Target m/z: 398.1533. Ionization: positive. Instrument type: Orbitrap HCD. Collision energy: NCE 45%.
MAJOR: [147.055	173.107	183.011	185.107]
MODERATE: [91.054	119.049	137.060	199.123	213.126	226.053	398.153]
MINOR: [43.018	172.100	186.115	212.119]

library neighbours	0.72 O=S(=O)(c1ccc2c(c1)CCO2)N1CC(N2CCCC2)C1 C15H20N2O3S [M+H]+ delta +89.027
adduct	[M+H]+
neutral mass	397.1460
formula	C21H23N3O3S
smiles	CC(=O)c1ccc(S(=O)(=O)NCCn2nc(C)c(-c3ccccc3)c2C)cc1
